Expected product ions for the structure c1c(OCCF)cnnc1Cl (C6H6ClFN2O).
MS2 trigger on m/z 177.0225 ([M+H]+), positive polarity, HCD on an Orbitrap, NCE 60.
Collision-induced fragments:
w, ≤ 5 %: m/z 40.018	44.013	62.963	65.002	104.026
m, 5–30 %: m/z 47.029 [C2H4F+]
s, > 30 %: m/z 68.013	131.000 [C4H4ClN2O+]
